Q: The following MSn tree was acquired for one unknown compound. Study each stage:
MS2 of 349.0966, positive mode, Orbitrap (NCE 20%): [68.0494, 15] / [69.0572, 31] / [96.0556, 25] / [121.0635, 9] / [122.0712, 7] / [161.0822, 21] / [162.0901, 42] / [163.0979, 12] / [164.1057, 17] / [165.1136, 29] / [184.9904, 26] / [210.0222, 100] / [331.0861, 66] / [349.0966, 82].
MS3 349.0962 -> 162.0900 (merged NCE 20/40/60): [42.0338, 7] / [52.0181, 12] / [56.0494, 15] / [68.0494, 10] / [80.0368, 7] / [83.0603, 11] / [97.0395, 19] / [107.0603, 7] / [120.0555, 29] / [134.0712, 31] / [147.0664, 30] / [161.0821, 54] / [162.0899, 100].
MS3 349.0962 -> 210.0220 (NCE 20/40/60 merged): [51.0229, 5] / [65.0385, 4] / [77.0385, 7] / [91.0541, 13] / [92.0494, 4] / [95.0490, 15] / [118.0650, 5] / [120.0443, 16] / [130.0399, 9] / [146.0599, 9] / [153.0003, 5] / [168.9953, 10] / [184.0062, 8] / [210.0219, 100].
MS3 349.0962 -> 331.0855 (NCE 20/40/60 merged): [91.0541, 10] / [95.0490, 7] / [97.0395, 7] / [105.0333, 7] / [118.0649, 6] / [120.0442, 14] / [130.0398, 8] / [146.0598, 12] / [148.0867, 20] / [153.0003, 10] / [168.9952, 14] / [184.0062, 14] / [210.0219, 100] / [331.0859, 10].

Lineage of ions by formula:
C15H17N4O4S+ -(C7H7O4S)-> C8H10N4+
C15H17N4O4S+ -(C6H9N3O)-> C9H8NO3S+
C15H17N4O4S+ -(H2O)-> C15H15N4O3S+
Ionized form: [M+H]+
Formula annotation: C15H16N4O4S
Annotation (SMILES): O=C(O)c1ccccc1S(=O)(=O)N1CCN(c2cnccn2)CC1
